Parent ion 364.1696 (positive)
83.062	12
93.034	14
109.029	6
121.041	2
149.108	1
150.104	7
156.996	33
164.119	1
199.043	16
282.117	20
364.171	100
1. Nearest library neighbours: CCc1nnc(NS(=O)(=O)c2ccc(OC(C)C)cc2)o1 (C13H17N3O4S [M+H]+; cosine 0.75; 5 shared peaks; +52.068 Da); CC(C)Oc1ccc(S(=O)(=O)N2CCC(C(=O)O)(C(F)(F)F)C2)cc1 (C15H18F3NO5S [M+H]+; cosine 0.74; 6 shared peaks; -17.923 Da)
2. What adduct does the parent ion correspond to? [M+H]+
3. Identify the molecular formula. C18H25N3O3S
4. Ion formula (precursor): C18H26N3O3S+
5. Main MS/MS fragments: 282.117 C14H20NO3S+; 199.043 C9H11O3S+; 156.996 C6H5O3S+; 150.104 C8H12N3+; 93.034 C6H5O+; 83.062 C4H7N2+
6. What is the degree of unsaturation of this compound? 8
7. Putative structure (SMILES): CC(C)Oc1ccc(S(=O)(=O)N2CCCCC2c2ccnn2C)cc1
8. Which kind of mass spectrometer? Bruker timsTOF Pro 2
9. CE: 20/40/60 eV combined
10. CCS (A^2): 190.2
